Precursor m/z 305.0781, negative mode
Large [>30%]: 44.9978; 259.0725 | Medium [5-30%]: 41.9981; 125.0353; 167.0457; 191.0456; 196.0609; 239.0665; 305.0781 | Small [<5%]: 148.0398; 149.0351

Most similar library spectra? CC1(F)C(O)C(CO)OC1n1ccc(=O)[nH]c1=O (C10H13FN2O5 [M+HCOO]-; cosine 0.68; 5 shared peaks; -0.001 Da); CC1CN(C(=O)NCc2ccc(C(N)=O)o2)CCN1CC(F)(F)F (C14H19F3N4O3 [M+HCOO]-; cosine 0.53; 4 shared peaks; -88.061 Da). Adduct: [M+HCOO]-. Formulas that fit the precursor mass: C10H16ClF3O2 (+3.1 ppm), C10H13FN2O5 (-3.7 ppm), C14H8N6 (-4.4 ppm); 13 CHNOPSFCl formulas within 5 ppm. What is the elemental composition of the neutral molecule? C10H13FN2O5. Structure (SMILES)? [nH]1c(=O)c(C)cn(C2OC(CO)C(O)C2F)c1=O. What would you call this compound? Clevudine. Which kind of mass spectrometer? Orbitrap ID-X. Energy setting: merged NCE 15/20/60.
